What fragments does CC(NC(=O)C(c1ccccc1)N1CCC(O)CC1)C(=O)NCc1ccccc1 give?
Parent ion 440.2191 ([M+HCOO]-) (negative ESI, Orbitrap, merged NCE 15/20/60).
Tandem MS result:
41.998	7
44.998	25
177.103	10
203.082	8
394.213	100
